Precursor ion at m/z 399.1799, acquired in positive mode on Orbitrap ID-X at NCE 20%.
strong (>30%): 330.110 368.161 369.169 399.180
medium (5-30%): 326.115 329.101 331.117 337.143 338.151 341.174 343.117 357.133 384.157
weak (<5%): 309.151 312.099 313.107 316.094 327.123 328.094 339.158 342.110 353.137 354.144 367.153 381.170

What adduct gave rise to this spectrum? [M+H-H2O]+. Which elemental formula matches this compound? C23H28O7. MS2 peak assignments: 369.169 C22H25O5+; 368.161 C22H24O5+; 330.110 C18H18O6+. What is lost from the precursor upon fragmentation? CH2O (formaldehyde) to 369.169. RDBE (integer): 10. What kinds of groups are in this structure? alcohol; methoxy; benzene ring. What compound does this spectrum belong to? Gomisin O. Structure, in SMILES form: COc1cc2c(c(OC)c1OC)-c1c(cc3c(c1OC)OCO3)CC(C)C(C)C2O. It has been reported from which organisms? Schisandra chinensis, Schisandra sphenanthera, Schisandra neglecta, Schisandra wilsoniana, among others.
